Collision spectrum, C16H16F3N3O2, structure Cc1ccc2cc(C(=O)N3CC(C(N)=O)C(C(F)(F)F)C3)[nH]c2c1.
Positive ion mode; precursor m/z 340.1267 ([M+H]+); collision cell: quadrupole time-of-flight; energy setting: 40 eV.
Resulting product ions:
103.0545 / 15
130.0656 / 23 C9H8N+
158.0606 / 100
166.0483 / 4 C6H7F3NO+
